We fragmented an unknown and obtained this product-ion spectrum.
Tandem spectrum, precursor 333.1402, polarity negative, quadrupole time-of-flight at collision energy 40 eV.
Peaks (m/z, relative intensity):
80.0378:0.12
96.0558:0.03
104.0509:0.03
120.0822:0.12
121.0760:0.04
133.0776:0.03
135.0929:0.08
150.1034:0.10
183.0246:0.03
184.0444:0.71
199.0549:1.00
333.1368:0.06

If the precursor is [M-H]-, then M = 333.1402 + 1.0073 = 334.1475 Da.
Mass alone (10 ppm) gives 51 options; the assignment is C16H22N4O2S, error +3.4 ppm, RDBE 8.
Formulas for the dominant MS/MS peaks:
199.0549 C8H11N2O2S-, loss of C8H10N2
184.0444 C8H10NO2S-, loss of C8H11N3
150.1034 C8H12N3-, loss of C8H9NO2S
120.0822 C8H10N-, loss of C8H11N3O2S
80.0378 C4H4N2-, loss of C12H17N2O2S
Identified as c1(C2CCCN(S(=O)(=O)c3cccc(N(C)C)c3)C2)ncc[nH]1 (molecular formula C16H22N4O2S).
